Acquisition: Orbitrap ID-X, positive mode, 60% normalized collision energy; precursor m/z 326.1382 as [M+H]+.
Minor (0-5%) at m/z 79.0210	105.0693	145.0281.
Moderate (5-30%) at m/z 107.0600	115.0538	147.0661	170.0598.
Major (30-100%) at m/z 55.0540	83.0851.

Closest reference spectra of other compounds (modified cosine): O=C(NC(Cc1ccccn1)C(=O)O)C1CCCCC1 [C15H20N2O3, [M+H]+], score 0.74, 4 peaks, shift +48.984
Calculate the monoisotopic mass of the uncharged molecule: 325.1314
Formulas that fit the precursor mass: C19H19NO4 (-1.5 ppm), C10H18F3N7S (+3.9 ppm), C14H22F3NO2S (-4.3 ppm); 23 CHNOPSFCl formulas within 5 ppm
Which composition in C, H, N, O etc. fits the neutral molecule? C19H19NO4
SMILES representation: O=C(OCc1cc(-c2cc3ccccc3o2)on1)C1CCCCC1
